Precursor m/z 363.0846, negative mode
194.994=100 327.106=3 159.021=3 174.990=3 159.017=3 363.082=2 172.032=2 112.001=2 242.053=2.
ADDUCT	[M-H]-
CANDIDATE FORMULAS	C14H16ClF3N4O2 (+1.3 ppm), C11H13N10O3P (+2.5 ppm), C16H25ClO3S2 (-4.1 ppm), C15H17N4O5P (-4.9 ppm); 136 CHNOPSFCl formulas within 10 ppm
FORMULA	C14H16ClF3N4O2
FRAGMENTS	327.106 C14H14F3N4O2-; 194.994 C6H3ClF3N2-
SMILES	CC(=O)N1CCN(CC(=O)Nc2ncc(C(F)(F)F)cc2Cl)CC1
NAME	2-(4-acetylpiperazin-1-yl)-N-[3-chloro-5-(trifluoromethyl)pyridin-2-yl]acetamide
INSTRUMENT	Bruker timsTOF Pro 2
COLLISION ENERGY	40 eV
CCS	178.8
